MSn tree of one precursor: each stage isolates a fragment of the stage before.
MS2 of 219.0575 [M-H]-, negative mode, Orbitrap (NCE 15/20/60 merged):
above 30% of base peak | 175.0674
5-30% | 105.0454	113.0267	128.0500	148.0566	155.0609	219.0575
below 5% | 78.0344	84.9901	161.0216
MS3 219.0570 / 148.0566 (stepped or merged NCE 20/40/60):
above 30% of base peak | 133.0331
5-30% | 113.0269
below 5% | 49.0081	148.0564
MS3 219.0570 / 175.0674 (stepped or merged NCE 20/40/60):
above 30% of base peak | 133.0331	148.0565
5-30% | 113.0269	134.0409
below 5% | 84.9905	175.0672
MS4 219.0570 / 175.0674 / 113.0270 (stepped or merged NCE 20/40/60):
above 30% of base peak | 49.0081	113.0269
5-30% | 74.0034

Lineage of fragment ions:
C11H8FN2O2-, minus CO2 gives C10H8FN2-
{"formula": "C11H9FN2O2", "smiles": "Cn1cc(-c2ccc(F)c(C(=O)O)c2)cn1"}
